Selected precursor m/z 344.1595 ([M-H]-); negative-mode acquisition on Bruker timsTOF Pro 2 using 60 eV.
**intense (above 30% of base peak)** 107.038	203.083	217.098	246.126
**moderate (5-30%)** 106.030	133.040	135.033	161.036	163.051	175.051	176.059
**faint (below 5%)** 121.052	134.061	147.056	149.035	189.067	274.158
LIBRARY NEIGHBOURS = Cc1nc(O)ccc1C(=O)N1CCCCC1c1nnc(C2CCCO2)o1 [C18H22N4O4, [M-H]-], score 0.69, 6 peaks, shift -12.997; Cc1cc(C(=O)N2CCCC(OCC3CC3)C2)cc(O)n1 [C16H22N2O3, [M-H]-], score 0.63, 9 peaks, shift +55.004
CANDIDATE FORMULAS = C16H22F3N3O2 (+1.1 ppm), C14H19N9O2 (+1.8 ppm), C21H25ClFN (+2.4 ppm), C10H25ClFN7O3 (-6.9 ppm), C12H18F3N9 (+8.8 ppm); 47 CHNOPSFCl formulas within 10 ppm
FORMULA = C16H22F3N3O2
FRAGMENTS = 246.126 C13H16N3O2-; 217.098 C12H13N2O2-; 203.083 C11H11N2O2-; 176.059 C9H8N2O2-; 107.038 C6H5NO-
SMILES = CCN(CC1CCN(C(=O)c2c[nH]c(=O)cc2C)C1)CC(F)(F)F
